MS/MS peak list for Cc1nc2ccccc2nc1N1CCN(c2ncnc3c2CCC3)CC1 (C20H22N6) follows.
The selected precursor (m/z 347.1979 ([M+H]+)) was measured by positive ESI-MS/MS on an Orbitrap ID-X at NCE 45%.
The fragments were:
BIG PEAKS (>30%): 162.1026 [C9H12N3+] 212.1184 [C13H14N3+] 186.1026 [C11H12N3+] 347.1976 [C20H23N6+]. MID-SIZE PEAKS (5-30%): 135.0915. SMALL PEAKS (<5%): 213.1139 [C12H13N4+] 188.1181 [C11H14N3+] 192.1371 [C10H16N4+].
